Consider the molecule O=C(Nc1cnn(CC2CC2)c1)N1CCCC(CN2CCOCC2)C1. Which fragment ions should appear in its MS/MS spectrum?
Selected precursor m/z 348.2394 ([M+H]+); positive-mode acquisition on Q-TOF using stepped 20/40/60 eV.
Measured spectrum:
peak_list = [
    (348.2409, 100),
    (100.0762, 36),
    (211.1451, 25),
    (185.1658, 22),
    (164.0826, 22),
    (98.0971, 9),
    (261.1719, 4),
    (124.0762, 3)
]
Ion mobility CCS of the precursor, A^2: 187.3
